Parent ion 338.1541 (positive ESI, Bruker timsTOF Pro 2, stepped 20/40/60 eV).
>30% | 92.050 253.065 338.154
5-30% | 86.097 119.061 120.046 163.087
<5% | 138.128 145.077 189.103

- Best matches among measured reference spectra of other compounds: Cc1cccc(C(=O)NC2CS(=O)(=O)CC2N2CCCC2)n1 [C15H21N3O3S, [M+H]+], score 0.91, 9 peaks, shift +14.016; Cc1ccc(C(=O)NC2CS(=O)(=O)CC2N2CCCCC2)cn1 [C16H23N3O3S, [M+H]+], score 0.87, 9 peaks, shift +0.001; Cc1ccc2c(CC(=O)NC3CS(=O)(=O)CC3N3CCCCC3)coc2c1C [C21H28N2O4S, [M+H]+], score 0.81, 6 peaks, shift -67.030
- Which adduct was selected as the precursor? [M+H]+
- Mass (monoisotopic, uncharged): 337.1460
- MolecularFormula: C16H23N3O3S
- Precursor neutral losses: C5H11N (piperidine) to 253.065
- Rings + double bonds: 7
- SMILES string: O=C(NC1CS(=O)(=O)CC1N1CCCCC1)c1cccc(C)n1
